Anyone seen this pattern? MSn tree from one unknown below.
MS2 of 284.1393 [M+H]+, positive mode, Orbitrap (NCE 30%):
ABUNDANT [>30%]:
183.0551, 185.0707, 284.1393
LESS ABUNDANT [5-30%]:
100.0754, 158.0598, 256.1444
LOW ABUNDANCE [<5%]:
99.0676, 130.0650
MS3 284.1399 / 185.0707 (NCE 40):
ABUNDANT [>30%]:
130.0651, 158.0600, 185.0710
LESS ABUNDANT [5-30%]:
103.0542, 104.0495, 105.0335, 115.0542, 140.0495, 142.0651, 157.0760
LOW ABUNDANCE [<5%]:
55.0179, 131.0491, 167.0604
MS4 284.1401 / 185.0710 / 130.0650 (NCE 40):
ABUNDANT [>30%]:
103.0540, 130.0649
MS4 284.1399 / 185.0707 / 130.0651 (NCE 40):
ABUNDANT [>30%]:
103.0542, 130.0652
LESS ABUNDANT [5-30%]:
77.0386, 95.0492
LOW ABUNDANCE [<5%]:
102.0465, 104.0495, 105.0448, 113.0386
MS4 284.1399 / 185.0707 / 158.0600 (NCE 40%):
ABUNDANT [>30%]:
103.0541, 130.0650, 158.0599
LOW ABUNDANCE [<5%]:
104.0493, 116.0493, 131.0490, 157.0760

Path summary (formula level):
C16H18N3O2+, minus C5H9NO gives C11H9N2O+, minus C2HNO gives C9H8N+
C16H18N3O2+, minus C5H9NO gives C11H9N2O+, minus C2HNO gives C9H8N+
C16H18N3O2+, minus C5H9NO gives C11H9N2O+, minus CHN gives C10H8NO+
Suggest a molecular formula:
C16H17N3O2
Candidate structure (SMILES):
CC1CN(C(=O)c2cncnc2-c2ccccc2)CCO1
